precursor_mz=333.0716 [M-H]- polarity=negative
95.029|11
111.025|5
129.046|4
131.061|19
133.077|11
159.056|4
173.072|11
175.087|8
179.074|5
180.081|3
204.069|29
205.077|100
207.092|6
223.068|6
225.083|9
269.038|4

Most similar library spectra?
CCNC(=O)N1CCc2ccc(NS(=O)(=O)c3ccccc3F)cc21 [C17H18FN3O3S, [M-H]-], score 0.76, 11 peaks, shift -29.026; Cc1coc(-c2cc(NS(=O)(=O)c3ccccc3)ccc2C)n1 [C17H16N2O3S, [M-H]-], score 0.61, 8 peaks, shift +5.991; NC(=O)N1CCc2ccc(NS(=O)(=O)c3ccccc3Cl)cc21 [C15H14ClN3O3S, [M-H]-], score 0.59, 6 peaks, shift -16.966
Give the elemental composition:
C16H15FN2O3S
Which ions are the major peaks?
175.087 C10H11N2O-, 173.072 C10H9N2O-, 133.077 C8H9N2-, 131.061 C8H7N2-, 129.046 C8H5N2-
Rings/DBs:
10
SMILES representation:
C(C)(=O)N1Cc2ccc(NS(=O)(=O)c3ccccc3F)cc2C1
Name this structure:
N-(2-acetyl-2,3-dihydro-1H-isoindol-5-yl)-2-fluorobenzene-1-sulfonamide
MS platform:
Bruker timsTOF Pro 2
Which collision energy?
60 eV
Collision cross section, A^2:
178.1
